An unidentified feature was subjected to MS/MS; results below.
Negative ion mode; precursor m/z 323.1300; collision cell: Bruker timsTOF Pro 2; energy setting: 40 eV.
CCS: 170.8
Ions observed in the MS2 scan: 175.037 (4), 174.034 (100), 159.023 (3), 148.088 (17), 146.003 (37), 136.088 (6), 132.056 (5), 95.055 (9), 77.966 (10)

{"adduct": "[M-H]-", "neutral_mass": "324.1368", "fragments": "174.034 C5H8N3O2S-, 159.023 C5H7N2O2S-, 148.088 C8H10N3-, 146.003 C3H4N3O2S-, 136.088 C7H10N3-, 132.056 C7H6N3-, 77.966 NO2S-", "formula": "C13H20N6O2S", "groups": "sulfonamide, piperidine, imidazole", "smiles": "CCn1cnc(S(=O)(=O)N2CCCCC2c2n[nH]c(C)n2)c1"}
